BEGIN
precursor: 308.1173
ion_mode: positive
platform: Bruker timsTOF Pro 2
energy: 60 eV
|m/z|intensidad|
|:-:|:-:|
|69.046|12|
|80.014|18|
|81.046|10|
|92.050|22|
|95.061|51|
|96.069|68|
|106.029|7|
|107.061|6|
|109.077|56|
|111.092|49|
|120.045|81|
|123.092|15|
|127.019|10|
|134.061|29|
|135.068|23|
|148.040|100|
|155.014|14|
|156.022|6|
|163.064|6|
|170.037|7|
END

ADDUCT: [M+H]+
NEUTRAL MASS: 307.1088
FORMULA: C15H18ClN3O2
FRAGMENTS: 148.040 C8H6NO2+, 120.045 C7H6NO+, 109.077 C6H9N2+, 96.069 C5H8N2+, 95.061 C5H7N2+
NAME: N-(3-chloro-4-methoxyphenyl)-2-[2-(propan-2-yl)-1H-imidazol-1-yl]acetamide
SMILES: COc1ccc(NC(=O)Cn2ccnc2C(C)C)cc1Cl
